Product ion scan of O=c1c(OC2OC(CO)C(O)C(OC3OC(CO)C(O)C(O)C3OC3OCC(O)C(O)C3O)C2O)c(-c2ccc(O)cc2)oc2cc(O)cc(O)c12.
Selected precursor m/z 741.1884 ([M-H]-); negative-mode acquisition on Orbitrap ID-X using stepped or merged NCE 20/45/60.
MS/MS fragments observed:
151.0034:3(C7H3O4-) 227.0342:34 229.0499:5 255.0287:66(C14H7O5-) 256.0364:4(C14H8O5-) 257.0446:4(C14H9O5-) 284.0311:100(C15H8O6-) 285.0390:27(C15H9O6-)
